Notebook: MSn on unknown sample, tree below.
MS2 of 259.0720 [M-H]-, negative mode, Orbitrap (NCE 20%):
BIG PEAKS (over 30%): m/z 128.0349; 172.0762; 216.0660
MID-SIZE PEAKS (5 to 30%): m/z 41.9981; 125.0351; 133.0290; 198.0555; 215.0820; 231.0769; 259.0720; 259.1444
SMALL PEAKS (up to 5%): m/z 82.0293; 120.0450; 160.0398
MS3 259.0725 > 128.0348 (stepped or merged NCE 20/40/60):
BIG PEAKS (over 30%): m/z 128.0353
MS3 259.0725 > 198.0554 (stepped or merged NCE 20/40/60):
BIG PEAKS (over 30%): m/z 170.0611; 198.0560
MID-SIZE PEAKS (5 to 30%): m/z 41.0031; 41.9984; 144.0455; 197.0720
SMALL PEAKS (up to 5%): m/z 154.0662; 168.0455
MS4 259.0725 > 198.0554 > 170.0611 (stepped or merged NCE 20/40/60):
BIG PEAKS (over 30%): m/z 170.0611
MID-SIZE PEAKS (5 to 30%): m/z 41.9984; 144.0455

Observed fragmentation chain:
C13H11N2O4- -(C8H5NO)-> C5H6NO3-
C13H11N2O4- -(CH3NO2)-> C12H8NO2- -(CO)-> C11H8NO-
- Which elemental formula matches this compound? C13H12N2O4
- Annotation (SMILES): O=C1CCC(N2C(=O)c3ccccc3C2O)C(=O)N1
